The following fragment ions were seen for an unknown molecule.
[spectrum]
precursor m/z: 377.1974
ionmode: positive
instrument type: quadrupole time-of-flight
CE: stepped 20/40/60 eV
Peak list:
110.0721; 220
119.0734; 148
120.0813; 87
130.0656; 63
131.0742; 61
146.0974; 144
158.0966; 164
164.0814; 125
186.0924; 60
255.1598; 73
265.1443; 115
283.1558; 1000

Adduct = [M+H]+
Neutral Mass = 376.1899
Precursor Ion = C22H25N4O2+
Fragments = 283.1558 C16H19N4O+; 158.0966 C11H12N+; 146.0974 C10H12N+; 119.0734 C8H9N+; 110.0721 C5H8N3+
Formula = C22H24N4O2
Rdbe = 13
Groups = lactam, aniline nitrogen, benzene ring, pyrazole
Smiles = Cc1c(COc2ccccc2)cccc1NC1CCN(c2cnn(C)c2)C1=O
Name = 1-(1-methyl-1H-pyrazol-4-yl)-3-{[2-methyl-3-(phenoxymethyl)phenyl]amino}pyrrolidin-2-one
